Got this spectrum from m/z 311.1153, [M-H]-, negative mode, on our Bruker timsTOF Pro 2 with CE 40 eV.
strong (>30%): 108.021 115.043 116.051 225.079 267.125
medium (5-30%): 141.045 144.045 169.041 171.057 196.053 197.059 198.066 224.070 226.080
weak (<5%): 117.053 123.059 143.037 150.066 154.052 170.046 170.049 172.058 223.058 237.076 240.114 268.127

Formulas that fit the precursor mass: C16H16N4O3 (+1.1 ppm), C16H24O2S2 (+2.6 ppm), C11H17ClN8O (+3.8 ppm), C9H21N4O6P (+8.7 ppm); 41 CHNOPSFCl formulas within 10 ppm
Anyone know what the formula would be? C16H16N4O3
Annotated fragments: 267.125 C15H15N4O-, 225.079 C12H9N4O-, 171.057 C10H7N2O-, 169.041 C10H5N2O-, 144.045 C9H6NO-, 116.051 C8H6N-, 115.043 C8H5N-, 108.021 C4H2N3O-
Which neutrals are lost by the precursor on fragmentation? CO2 (carbon dioxide) to 267.125
SMILES: CC(C)(C(=O)O)n1cc(NC(=O)c2cccc(CC#N)c2)cn1
